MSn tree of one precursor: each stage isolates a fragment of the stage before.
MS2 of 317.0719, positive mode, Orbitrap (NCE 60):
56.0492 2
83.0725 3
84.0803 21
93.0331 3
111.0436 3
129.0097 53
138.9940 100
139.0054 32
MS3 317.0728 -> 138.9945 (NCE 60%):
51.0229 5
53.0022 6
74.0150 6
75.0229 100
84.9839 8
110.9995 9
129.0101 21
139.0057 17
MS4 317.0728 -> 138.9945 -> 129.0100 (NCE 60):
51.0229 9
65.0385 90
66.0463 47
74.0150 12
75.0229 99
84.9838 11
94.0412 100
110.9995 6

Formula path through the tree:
C13H18ClN2O3S+ -(C6H14N2O2S)-> C7H4ClO+
adduct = [M+H]+
formula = C13H17ClN2O3S
smiles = CS(=O)(=O)N1CCCC(NC(=O)c2cccc(Cl)c2)C1
name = 3-chloro-N-(1-methylsulfonylpiperidin-3-yl)benzamide
